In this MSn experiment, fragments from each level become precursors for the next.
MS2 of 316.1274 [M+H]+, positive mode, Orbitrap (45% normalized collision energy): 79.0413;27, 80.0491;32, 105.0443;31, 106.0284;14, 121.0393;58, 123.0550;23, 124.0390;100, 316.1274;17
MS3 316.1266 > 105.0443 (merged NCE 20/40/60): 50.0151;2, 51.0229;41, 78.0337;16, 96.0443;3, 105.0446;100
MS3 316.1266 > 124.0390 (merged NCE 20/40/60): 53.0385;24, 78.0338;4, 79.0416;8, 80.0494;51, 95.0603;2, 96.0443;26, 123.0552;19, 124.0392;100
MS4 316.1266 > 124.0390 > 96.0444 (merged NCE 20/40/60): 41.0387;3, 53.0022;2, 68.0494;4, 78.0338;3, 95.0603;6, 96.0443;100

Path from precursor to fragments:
C14H17F3N3O2+ -(C8H12F3NO2)-> C6H5N2+
Q: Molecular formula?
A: C14H16F3N3O2
Q: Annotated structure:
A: CC(C)CC1=NN(C(=O)c2ccncc2)C(O)(C(F)(F)F)C1
